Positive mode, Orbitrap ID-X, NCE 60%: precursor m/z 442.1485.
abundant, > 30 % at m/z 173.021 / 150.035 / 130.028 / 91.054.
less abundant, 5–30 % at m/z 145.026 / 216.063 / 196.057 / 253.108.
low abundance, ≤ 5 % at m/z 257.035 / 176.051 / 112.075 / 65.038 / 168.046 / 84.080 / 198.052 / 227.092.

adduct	[M+H]+
neutral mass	441.1413
precursor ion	C22H19F3N5O2+
fragments	173.021 C8H4F3O+, 150.035 C8H5FNO+, 145.026 C7H4F3+, 130.028 C8H4NO+, 91.054 C7H7+
diagnostic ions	91.054 = benzyl/tropylium
formula	C22H18F3N5O2
rdbe	15
groups	amide, benzene ring, pyrazole, pyrimidine, trifluoromethyl
smiles	O=C(NCCn1ncc2c(=O)n(Cc3ccccc3)cnc21)c1ccccc1C(F)(F)F
